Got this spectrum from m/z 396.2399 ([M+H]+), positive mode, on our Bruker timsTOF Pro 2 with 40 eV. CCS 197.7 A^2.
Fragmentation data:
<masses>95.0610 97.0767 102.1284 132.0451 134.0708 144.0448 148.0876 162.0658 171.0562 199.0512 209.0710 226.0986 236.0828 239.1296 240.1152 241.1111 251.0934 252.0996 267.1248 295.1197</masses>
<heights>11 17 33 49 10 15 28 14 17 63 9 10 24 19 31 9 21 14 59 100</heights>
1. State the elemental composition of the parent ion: C22H30N5O2+
2. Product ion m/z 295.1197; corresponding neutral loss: C6H15N
3. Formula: C22H29N5O2
4. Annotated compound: 2-({[3-(1,5-dimethyl-1H-pyrazol-4-yl)-1,2-oxazol-5-yl]methyl}amino)-N-(propan-2-yl)-N-propylbenzamide
5. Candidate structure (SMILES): CCCN(C(=O)c1ccccc1NCc1cc(-c2cnn(C)c2C)no1)C(C)C
